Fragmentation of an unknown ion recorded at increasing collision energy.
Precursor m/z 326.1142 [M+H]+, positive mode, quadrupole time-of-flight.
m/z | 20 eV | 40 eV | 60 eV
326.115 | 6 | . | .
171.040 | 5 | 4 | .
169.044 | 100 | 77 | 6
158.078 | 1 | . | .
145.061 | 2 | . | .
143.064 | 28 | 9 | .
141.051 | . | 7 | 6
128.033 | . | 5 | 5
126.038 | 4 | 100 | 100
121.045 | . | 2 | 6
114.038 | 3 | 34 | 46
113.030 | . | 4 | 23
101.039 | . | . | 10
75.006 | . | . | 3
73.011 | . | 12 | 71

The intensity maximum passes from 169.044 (C7H9N2OS+) at low energy to 126.038 (C6H8NS+) at high energy.
1. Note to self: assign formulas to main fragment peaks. 169.044 C7H9N2OS+; 143.064 C6H11N2S+; 126.038 C6H8NS+; 114.038 C5H8NS+; 113.030 C5H7NS+
2. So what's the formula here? C15H17F2N3OS
3. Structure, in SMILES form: Cc1cnc(CCNC(=O)NCCc2cc(F)cc(F)c2)s1
4. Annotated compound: 1-[2-(3,5-difluorophenyl)ethyl]-3-[2-(5-methyl-1,3-thiazol-2-yl)ethyl]urea
